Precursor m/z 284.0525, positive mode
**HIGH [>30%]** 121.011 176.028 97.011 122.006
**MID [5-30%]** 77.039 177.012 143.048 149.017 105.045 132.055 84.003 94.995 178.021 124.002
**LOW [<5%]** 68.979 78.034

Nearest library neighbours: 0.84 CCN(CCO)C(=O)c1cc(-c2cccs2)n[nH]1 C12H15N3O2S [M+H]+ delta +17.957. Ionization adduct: [M+H]+. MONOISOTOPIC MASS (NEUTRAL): 283.0449. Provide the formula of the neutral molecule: C11H13N3O2S2. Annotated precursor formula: C11H14N3O2S2+. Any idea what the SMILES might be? CS(=O)CCNC(=O)c1cc(-c2cccs2)n[nH]1. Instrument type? Bruker timsTOF Pro 2. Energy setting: 60 eV. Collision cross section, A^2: 163.3.
